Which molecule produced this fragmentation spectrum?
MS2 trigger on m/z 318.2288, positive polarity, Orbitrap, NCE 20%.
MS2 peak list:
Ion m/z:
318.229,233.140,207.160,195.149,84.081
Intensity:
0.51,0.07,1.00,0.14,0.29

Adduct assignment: [M+H]+. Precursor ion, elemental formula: C17H28N5O+. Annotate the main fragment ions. 233.140 C12H17N4O+; 207.160 C11H19N4+; 195.149 C11H19N2O+; 84.081 C5H10N+. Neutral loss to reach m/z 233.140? C5H11N. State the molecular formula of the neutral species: C17H27N5O. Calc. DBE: 7. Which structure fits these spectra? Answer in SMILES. N1(C(=O)NC2CCCC2)CCCC(N(C)c2ncc(C)cn2)C1.
